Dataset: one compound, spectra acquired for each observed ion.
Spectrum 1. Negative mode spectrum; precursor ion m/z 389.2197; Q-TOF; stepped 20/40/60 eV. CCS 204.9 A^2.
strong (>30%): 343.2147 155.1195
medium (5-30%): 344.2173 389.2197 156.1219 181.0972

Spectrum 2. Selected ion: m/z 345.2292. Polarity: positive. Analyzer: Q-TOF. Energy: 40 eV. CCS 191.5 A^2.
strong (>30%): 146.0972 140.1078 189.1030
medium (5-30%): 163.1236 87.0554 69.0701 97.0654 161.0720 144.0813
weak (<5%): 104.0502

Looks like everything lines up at 344.2215 from 389.2197 as [M+HCOO]-; 344.2219 from 345.2292 as [M+H]+ neutral.
- what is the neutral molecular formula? C19H28N4O2
- What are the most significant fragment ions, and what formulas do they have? from the [M+H]+ precursor, 189.1030 C11H13N2O+, 163.1236 C10H15N2+, 146.0972 C10H12N+, 140.1078 C8H14NO+, 87.0554 C3H7N2O+
- Inferred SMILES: O=C(NCCNC(=O)C1CCCC1)NC1CCN(c2ccccc2)C1
